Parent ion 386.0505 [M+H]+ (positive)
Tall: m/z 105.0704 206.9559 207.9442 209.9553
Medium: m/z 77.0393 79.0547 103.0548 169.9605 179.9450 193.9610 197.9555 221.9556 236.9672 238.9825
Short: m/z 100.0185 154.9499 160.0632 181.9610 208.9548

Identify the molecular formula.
C18H16BrN3O2
Assign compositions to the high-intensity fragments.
236.9672 C9H6BrN2O+, 206.9559 C8H4BrN2+, 105.0704 C8H9+
Which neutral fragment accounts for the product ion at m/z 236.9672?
C9H11NO
From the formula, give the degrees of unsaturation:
12
Structure, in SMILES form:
O=C(Cc1nc2ccc(Br)cc2c(=O)[nH]1)NCCc1ccccc1
Which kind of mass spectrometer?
Bruker timsTOF Pro 2
Which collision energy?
60 eV
Collision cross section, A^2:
182.6
